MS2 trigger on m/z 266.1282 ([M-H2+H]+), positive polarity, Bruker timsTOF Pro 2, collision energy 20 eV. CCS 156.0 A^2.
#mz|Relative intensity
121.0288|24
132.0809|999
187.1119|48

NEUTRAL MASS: 267.1372
FORMULA: C16H17N3O
PRECURSOR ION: C16H16N3O+
FRAGMENTS: 132.0809 C9H10N+
SMILES: c1cccc2c1CN(C(=O)NCc1ccccn1)CC2
